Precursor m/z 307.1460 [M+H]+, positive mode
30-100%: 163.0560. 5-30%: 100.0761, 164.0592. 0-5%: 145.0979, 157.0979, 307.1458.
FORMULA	C16H19FN2O3
FRAGMENTS	163.0560 C10H8FO+, 100.0761 C5H10NO+
SMILES	COC1CNC(C(=O)NCc2oc3ccc(F)cc3c2C)C1
INSTRUMENT	Bruker timsTOF Pro 2
COLLISION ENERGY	20 eV
CCS	175.6
